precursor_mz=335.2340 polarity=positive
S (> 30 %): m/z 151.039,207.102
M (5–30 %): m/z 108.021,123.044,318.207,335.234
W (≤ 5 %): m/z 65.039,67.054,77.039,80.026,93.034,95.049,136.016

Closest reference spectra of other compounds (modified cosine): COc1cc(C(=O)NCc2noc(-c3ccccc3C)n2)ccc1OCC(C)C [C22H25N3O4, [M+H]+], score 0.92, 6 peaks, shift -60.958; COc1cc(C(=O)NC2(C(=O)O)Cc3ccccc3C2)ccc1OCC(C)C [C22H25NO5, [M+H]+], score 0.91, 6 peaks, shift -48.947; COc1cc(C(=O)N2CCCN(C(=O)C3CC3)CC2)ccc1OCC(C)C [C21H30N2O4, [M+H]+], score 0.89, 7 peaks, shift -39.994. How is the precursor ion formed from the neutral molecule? [M+H]+. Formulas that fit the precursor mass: C17H35O4P (-1.7 ppm), C19H30N2O3 (+3.2 ppm), C16H34N2O3S (-6.9 ppm), C14H28F2N6O (-7.6 ppm); 16 CHNOPSFCl formulas within 10 ppm. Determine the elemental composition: C19H30N2O3. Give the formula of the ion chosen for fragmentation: C19H31N2O3+. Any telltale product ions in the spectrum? 77.039 = phenyl. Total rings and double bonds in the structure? 6. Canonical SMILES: COc1cc(C(=O)N2CCCC(C(C)N)C2)ccc1OCC(C)C. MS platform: Bruker timsTOF Pro 2. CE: stepped 20/40/60 eV. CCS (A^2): 192.4.
